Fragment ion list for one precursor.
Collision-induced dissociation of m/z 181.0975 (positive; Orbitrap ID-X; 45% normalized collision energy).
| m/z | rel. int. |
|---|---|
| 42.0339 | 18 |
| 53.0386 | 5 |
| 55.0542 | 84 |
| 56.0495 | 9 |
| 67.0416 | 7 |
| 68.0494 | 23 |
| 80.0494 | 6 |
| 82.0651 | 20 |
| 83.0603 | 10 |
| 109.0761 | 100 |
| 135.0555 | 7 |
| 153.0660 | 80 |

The [M+H]+ assignment implies a neutral mass of 181.0975 - 1.0073 = 180.0902 Da.
Of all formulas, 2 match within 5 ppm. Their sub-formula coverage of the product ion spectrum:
C9H12N2O2 +1.9 ppm, 100%
C6H13FN2O3 -4.4 ppm, 30%
m/z 153.0660 unexplained by C6H13FN2O3; explained by C9H12N2O2 as C7H9N2O2+.
Preferred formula C9H12N2O2 -- +1.9 ppm, RDBE 5, strongest fragment support.
Interpreting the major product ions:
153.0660 C7H9N2O2+, loss of ethylene (C2H4)
135.0555 C7H7N2O+, loss of C2H6O
109.0761 C6H9N2+, loss of C3H4O2
83.0603 C4H7N2+, loss of C5H6O2
55.0542 C4H7+, loss of C5H6N2O2
For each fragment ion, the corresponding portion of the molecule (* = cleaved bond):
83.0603 *c1cnn(C)c1*
55.0542 *C1CCC1
Hence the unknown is Cn1ncc(C2CCC2)c1C(=O)O, corresponding to C9H12N2O2.
